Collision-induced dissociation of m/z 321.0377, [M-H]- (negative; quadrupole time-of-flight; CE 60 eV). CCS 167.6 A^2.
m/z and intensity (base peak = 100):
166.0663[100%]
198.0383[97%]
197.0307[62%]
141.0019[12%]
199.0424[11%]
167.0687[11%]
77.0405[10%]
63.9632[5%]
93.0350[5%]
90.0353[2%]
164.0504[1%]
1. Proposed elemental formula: C14H14N2O3S2
2. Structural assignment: O=C(N)CSc1ccccc1NS(=O)(=O)c1ccccc1
